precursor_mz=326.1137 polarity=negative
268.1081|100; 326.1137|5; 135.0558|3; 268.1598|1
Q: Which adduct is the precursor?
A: [M-H]-
Q: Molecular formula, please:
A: C17H17N3O4
Q: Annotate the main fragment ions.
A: 268.1081 C15H14N3O2-
Q: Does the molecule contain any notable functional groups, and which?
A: carboxylic acid, urea, benzene ring
Q: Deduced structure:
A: Cc1ccc(NC(=O)NN=Cc2ccc(OCC(=O)O)cc2)cc1
Q: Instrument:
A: Orbitrap ID-X
Q: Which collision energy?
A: 15% (normalized)
